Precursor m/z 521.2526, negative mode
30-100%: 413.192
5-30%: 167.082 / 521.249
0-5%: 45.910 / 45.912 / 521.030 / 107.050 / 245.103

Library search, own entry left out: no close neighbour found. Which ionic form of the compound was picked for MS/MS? [M-H]-. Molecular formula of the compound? C27H34N6O5. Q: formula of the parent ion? C27H33N6O5-. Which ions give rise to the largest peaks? 413.192 C20H25N6O4-, 167.082 C8H11N2O2-. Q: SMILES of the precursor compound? CC(C)(C)NC(=O)C1CN(c2nc(N)c3cc(OC)c(OC)cc3n2)CCN1C(=O)OCc1ccccc1. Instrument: Orbitrap ID-X. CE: NCE 20%.
